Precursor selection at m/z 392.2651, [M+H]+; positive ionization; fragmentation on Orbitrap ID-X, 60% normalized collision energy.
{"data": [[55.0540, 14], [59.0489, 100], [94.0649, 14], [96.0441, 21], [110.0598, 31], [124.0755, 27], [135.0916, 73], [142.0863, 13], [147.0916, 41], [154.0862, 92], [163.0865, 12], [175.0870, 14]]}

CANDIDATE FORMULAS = C14H34N9O2P (+1.3 ppm), C20H33N5O3 (-1.3 ppm), C19H37NO7 (+2.1 ppm), C17H34FN5O4 (-4.2 ppm); 10 CHNOPSFCl formulas within 5 ppm
FORMULA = C20H33N5O3
SMILES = CCC1(C)CN(C(=O)NCC2CC(=O)N(CCOC)C2c2cnn(C)c2C)C1
